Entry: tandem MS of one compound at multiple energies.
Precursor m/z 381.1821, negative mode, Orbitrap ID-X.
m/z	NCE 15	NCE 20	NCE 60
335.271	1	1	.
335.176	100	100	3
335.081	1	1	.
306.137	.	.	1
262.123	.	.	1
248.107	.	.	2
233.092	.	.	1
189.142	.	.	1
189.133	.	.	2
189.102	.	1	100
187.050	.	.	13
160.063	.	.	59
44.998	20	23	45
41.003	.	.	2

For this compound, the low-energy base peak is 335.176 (C21H23N2O2-) and the high-energy base peak is 189.102 (C11H13N2O-).
1. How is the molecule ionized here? [M+HCOO]-
2. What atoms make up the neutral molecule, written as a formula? C21H24N2O2
3. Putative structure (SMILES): C(=O)(CCCc1ccccc1)Nc1ccc2c(c1)CCC(=O)N2CC
